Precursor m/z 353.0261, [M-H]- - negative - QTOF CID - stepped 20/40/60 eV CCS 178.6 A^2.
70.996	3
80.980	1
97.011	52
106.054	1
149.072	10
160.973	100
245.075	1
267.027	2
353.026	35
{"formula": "C14H14N2O5S2", "precursor_ion": "C14H13N2O5S2-", "smiles": "c1c(S(=O)(=O)Nc2ccc(NC(C)=O)cc2)sc(C(=O)O)c1C"}
